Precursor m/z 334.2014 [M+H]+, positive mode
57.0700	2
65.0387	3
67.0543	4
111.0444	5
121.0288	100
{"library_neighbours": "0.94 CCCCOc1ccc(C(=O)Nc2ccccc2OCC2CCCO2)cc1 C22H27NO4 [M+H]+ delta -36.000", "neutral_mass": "333.1940", "formula": "C19H27NO4", "precursor_ion": "C19H28NO4+", "fragments": "121.0288 C7H5O2+; 111.0444 C6H7O2+; 67.0543 C5H7+", "diagnostic_ions": "57.0700 = butyl cation", "smiles": "CC1(CO)CCCN(C(=O)c2ccc(OC3CCOCC3)cc2)C1", "instrument": "Orbitrap ID-X", "collision_energy": "NCE 60%"}
